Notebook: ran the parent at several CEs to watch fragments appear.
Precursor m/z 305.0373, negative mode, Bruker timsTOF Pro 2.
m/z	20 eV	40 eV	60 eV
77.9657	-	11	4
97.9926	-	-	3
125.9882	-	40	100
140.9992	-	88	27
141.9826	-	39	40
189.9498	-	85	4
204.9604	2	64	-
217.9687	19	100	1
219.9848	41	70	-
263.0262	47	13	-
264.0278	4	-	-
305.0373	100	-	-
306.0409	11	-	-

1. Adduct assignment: [M-H]-
2. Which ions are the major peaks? 263.0262 C9H12ClN2O3S-; 219.9848 C7H7ClNO3S-; 217.9687 C7H5ClNO3S-; 189.9498 C6H3ClO3S-; 77.9657 NO2S-
3. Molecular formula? C11H15ClN2O4S
4. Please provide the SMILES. COc1ccc(S(=O)(=O)NCCNC(C)=O)cc1Cl
